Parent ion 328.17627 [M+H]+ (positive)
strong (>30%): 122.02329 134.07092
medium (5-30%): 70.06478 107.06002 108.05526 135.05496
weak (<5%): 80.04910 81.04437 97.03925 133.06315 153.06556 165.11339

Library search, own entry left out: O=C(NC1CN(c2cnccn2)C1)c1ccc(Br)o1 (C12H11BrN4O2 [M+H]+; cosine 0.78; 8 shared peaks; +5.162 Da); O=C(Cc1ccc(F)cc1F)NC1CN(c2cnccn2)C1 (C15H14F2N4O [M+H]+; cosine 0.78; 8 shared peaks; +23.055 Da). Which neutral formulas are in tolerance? C17H29NOS2 (-0.2 ppm), C17H21N5O2 (-1.6 ppm), C12H21F4N5O (+2.4 ppm), C9H23ClFN9O (-2.5 ppm), C12H24F3N5S (-4.5 ppm); 14 CHNOPSFCl formulas within 5 ppm. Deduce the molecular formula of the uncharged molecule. C17H21N5O2. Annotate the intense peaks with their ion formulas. 135.05496 C7H7N2O+; 134.07092 C7H8N3+; 122.02329 C6H4NO2+; 108.05526 C5H6N3+; 107.06002 C6H7N2+. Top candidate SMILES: O=C(c1ccc(OC(C)C)nc1)N(C)C1CN(c2cnccn2)C1. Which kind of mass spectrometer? Orbitrap ID-X. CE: NCE 60%.
